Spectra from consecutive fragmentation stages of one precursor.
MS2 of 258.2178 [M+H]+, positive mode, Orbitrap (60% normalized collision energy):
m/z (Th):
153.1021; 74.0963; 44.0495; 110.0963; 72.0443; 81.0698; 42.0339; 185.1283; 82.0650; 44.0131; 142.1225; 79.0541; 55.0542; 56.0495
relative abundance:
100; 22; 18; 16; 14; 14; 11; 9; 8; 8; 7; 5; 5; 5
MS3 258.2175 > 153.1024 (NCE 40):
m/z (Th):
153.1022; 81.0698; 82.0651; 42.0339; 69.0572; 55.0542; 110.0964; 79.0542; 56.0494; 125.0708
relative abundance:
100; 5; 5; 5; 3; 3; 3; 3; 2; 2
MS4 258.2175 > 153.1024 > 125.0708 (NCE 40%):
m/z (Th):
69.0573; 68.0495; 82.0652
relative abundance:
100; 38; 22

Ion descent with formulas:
C13H28N3O2+ -(C5H15NO)-> C8H13N2O+ -(C2H4)-> C6H9N2O+
Elemental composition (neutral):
C13H27N3O2
Q: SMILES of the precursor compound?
CCN(CC)C(=O)NCC1(COC)CCNCC1
